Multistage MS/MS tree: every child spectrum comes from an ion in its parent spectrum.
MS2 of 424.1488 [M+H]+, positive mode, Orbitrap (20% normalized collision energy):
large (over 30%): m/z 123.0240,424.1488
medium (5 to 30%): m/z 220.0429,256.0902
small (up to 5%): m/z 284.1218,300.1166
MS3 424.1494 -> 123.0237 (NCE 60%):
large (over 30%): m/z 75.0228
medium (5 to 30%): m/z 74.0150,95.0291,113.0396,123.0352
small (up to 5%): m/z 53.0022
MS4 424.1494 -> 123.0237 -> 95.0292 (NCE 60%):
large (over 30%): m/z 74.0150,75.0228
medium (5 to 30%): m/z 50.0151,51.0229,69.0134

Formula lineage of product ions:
C23H23FN3O2S+ -(C16H19N3OS)-> C7H4FO+ -(CO)-> C6H4F+
Neutral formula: C23H22FN3O2S
Give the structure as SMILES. O=C(c1ccc(F)cc1)N1CCCN(C(=O)c2csc(Cc3ccccc3)n2)CC1
